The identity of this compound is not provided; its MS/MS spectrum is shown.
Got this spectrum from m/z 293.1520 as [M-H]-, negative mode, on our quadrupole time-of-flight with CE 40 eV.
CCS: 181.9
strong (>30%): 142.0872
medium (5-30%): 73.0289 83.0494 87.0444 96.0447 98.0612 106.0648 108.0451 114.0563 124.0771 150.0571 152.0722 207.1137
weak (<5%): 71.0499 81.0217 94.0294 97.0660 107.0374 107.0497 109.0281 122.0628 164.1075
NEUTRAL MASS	294.1580
FORMULA	C15H22N2O4
RDBE	6
SMILES	Cc1noc(C)c1CCC(=O)N(CC(C)C(=O)O)C1CC1
